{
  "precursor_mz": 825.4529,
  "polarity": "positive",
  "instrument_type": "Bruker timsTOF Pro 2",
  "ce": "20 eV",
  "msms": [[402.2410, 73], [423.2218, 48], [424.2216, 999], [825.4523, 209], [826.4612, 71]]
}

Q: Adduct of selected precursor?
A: [2M+Na]+
Q: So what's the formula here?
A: C22H31N3O4
